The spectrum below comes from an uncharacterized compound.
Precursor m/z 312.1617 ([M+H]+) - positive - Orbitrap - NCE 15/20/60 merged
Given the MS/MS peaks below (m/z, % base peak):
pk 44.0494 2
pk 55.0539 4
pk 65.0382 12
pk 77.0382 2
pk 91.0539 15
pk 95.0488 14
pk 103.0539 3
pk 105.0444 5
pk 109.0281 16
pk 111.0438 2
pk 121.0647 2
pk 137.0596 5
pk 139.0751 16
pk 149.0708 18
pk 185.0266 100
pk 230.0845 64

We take [M+H]+, so the intact neutral weighs 312.1617 - 1.0073 = 311.1544 Da.
With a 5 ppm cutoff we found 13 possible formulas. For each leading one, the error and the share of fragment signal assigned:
C14H27F2NS2 -2.8 ppm, 61%
C16H25NO3S -3.5 ppm, 92%
C16H22FNO4 +3.7 ppm, 33%
C14H19F2N5O -4.3 ppm, 86%
C16H25NO3S was retained as the molecular formula: -3.5 ppm, RDBE 5, best fragment agreement.
Going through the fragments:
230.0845 C10H16NO3S+, loss of C6H10
185.0266 C8H9O3S+, loss of C8H17N
95.0488 C6H7O+, loss of C10H19NO2S
91.0539 C7H7+, loss of C9H19NO3S
65.0382 C5H5+, loss of C11H21NO3S
Explained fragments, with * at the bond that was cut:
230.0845 *N(CC)S(=O)(=O)c1ccc(OCC)cc1
185.0266 *S(=O)(=O)c1ccc(OCC)cc1
95.0488 *Oc1ccc(*)cc1
The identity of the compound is CCOc1ccc(S(=O)(=O)N(CC)C2CCCCC2)cc1, formula C16H25NO3S.
